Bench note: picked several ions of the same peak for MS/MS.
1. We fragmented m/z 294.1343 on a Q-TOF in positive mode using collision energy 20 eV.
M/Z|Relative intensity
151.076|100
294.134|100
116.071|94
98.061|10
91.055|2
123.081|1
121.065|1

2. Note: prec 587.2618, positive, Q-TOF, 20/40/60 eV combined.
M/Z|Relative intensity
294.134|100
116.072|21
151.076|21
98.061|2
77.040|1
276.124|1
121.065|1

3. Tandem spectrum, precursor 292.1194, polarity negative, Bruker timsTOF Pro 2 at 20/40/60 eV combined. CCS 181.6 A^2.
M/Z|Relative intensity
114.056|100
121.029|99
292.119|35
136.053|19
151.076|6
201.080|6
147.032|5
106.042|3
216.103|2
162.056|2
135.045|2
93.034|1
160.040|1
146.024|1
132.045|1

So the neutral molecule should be 293.1270 from 294.1343 as [M+H]+; 293.1273 from 587.2618 as [2M+H]+; 293.1267 from 292.1194 as [M-H]-.
- What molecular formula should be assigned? C15H19NO5
- Note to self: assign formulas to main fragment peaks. from the [2M+H]+ precursor, 294.134 C15H20NO5+, 151.076 C9H11O2+, 116.072 C5H10NO2+
- Molecular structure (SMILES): COc1cccc(OC)c1CC(=O)N1CCC(C(=O)O)C1
